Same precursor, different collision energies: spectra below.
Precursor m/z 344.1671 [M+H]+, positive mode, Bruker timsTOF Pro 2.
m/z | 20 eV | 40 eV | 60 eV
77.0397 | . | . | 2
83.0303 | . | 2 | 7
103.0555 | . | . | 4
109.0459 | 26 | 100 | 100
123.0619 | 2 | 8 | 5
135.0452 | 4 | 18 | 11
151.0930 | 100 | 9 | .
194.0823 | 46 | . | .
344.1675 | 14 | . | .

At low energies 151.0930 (C10H12F+) dominates the spectrum; 109.0459 (C7H6F+) does so at high energies.
1. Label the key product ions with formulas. 194.0823 C10H12NO3+; 151.0930 C10H12F+; 109.0459 C7H6F+
2. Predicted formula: C20H22FNO3
3. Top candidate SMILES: CC(C)C(c1ccc(F)cc1)N(C)C(=O)Cc1ccc2c(c1)OCO2
